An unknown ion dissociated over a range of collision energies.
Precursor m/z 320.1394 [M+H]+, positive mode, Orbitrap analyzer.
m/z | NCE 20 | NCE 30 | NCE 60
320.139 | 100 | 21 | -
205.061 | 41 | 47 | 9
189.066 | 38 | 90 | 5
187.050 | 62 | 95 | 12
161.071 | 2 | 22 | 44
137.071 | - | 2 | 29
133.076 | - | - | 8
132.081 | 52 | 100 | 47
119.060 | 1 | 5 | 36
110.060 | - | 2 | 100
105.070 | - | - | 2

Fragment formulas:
189.066 C10H9N2O2+; 187.050 C10H7N2O2+; 161.071 C9H9N2O+; 132.081 C9H10N+; 119.060 C7H7N2+
What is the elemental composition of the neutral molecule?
C19H17N3O2
Annotated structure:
Cc1ccc2ncc(C(=O)N3CCc4ccccc4C3)c(=O)n2c1
